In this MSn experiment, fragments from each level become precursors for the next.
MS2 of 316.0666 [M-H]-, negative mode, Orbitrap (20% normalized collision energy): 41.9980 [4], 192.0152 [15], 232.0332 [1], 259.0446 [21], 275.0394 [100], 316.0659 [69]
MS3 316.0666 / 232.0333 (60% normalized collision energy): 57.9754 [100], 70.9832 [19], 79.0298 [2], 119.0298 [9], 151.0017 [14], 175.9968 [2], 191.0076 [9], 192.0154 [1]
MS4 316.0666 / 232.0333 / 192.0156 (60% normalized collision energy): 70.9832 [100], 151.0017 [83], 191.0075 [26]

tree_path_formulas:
C14H11FN5OS-, minus C3H4N2O gives C11H7FN3S-, minus C2H2N gives C9H5FN2S-
- Formula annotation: C14H12FN5OS
- Any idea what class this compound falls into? Azoles / Thiazoles
- Identity: N-[4-(4-Fluoro-phenyl)-3H-thiazol-2-ylidene]-N'-[1-(4-methyl-furazan-3-yl)-ethylidene]-hydrazine
- Structure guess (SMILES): CC(=NNc1nc(-c2ccc(F)cc2)cs1)c1nonc1C
